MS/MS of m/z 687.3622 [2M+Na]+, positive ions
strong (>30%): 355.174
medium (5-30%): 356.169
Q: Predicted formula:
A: C17H24N4O3
Q: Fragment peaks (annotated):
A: 355.174 C17H24N4NaO3+
Q: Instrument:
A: Bruker timsTOF Pro 2
Q: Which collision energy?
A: 20 eV
Q: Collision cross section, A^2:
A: 251.6
